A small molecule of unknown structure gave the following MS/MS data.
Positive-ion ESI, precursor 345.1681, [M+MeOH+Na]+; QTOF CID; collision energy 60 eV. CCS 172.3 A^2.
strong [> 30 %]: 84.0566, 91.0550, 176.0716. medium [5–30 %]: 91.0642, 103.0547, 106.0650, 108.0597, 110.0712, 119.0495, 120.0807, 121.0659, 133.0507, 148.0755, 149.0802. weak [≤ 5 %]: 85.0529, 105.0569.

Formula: C15H19FN4O
Groups: tertiary amine, benzene ring, morpholine, aryl fluoride
Smiles: Cc1cc(C2CN(Cc3nncn3C)CCO2)ccc1F
